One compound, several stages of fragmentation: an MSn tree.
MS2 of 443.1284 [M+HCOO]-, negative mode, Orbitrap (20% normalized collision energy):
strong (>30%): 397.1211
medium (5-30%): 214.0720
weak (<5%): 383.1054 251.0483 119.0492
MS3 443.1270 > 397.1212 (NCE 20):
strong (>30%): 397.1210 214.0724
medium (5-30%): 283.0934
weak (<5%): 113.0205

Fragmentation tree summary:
C20H17F2N6O4- -(CH2O2)-> C19H15F2N6O2-
FORMULA: C19H16F2N6O2
SMILES: O=C(NCCn1ncc2c(NCc3ccco3)ncnc21)c1ccc(F)cc1F
